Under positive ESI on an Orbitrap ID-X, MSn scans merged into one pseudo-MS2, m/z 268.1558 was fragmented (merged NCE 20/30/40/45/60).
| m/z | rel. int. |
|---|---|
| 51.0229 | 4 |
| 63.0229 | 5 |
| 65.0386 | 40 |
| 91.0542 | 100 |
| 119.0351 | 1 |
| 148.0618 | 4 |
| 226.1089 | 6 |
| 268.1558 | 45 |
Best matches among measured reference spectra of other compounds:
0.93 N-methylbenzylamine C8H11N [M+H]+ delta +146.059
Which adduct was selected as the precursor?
[M+H]+
Which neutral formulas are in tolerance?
C15H17N5 (+0.5 ppm), C11H22FNO5 (+1.2 ppm), C12H26FNS2 (-2.0 ppm); 5 CHNOPSFCl formulas within 5 ppm
Which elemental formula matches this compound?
C15H17N5
Which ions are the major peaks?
226.1089 C12H12N5+; 148.0618 C6H6N5+; 91.0542 C7H7+
Characteristic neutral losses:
C3H6 (propene) to 226.1089
Proposed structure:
CC(C)n1cnc2c(NCc3ccccc3)ncnc21
